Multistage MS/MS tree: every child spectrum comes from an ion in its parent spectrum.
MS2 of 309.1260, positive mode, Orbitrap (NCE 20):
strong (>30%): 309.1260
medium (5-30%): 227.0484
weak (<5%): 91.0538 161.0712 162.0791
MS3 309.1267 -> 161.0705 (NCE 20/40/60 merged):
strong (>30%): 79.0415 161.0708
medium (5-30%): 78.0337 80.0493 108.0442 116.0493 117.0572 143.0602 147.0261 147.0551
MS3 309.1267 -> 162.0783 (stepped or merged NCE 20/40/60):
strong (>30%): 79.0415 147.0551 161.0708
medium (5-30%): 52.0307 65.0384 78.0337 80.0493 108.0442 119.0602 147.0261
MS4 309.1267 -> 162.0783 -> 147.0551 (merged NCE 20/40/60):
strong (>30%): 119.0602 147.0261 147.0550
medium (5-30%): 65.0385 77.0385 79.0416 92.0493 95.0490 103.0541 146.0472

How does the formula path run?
C15H21N2O3S+ -(C6H12O2S)-> C9H9N2O+
C15H21N2O3S+ -(C6H11O2S)-> C9H10N2O+ -(CH3)-> C8H7N2O+
adduct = [M+H]+
formula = C15H20N2O3S
smiles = O=C(c1cccnc1)N1CC(S(=O)(=O)C2CCCCC2)C1
